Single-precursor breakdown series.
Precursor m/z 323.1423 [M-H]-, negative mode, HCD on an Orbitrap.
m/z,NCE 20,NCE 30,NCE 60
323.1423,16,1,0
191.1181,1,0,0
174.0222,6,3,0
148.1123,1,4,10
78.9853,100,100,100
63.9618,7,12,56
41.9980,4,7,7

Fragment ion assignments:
78.9853 CH3O2S-, 63.9618 O2S-
Suggest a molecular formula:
C16H24N2O3S
Q: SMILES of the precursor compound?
c1cc(C(C)(C)C)ccc1NC(=O)N1CCC(S(C)(=O)=O)C1
